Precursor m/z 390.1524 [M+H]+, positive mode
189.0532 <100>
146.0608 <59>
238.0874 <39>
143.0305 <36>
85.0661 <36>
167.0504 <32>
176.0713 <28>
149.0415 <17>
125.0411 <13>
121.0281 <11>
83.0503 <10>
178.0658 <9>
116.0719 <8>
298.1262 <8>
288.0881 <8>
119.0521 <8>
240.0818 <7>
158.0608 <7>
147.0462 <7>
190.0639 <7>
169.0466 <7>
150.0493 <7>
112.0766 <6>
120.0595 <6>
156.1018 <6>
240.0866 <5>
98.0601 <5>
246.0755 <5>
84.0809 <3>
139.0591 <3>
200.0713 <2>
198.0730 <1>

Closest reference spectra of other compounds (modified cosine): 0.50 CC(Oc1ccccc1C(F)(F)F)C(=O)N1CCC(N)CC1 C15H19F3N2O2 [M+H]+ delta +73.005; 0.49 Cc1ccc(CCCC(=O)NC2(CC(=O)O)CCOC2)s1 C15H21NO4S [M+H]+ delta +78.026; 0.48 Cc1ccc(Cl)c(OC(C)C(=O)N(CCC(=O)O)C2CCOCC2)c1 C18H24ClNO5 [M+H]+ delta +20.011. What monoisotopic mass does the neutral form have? 389.1450. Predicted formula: C18H22F3NO5. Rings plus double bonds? 7. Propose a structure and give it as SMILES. CC(Oc1ccccc1C(F)(F)F)C(=O)N(CCC(=O)O)C1CCOCC1. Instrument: Bruker timsTOF Pro 2. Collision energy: 40 eV. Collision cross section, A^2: 181.8.
